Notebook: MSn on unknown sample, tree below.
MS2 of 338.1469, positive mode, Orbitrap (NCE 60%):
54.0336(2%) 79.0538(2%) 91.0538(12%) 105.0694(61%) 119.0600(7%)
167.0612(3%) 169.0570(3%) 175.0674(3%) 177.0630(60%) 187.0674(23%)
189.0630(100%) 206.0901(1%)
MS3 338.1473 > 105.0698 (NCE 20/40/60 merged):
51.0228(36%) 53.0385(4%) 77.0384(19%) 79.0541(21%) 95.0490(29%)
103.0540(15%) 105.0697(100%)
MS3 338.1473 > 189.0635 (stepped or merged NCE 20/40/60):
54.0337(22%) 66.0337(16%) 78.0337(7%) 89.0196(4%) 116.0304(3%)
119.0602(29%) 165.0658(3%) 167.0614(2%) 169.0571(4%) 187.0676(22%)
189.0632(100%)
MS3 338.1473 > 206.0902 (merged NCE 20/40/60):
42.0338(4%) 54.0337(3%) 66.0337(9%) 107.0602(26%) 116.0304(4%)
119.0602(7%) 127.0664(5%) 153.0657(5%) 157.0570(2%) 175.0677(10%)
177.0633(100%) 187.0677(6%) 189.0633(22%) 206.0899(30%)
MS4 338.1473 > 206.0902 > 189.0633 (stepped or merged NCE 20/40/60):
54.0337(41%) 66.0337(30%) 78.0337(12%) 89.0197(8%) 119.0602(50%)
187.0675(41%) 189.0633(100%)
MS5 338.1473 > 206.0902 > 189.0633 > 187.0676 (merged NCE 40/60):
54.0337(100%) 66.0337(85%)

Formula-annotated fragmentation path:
C17H19F3N3O+ -(C9H10F3N3O)-> C8H9+
C17H19F3N3O+ -(C9H11NO)-> C8H8F3N2+
C17H19F3N3O+ -(C9H8O)-> C8H11F3N3+ -(H3N)-> C8H8F3N2+
State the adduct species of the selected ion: [M+H]+. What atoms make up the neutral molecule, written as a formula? C17H18F3N3O. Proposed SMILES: Cc1cc(C(F)(F)F)nc(CCNC(=O)CCc2ccccc2)n1.
